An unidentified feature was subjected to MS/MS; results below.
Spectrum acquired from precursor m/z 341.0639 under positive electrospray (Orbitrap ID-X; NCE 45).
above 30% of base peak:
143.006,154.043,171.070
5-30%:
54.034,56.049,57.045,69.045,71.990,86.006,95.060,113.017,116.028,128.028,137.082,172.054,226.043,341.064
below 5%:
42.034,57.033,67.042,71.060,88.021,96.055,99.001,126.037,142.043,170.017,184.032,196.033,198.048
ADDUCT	[M+H]+
FORMULA	C14H14ClFN4OS
SMILES	Cc1nnc(N2CC(NC(=O)Cc3c(F)cccc3Cl)C2)s1
NAME	2-(2-Chloro-6-fluorophenyl)-N-[1-(5-methyl-1,3,4-thiadiazol-2-yl)azetidin-3-yl]acetamide
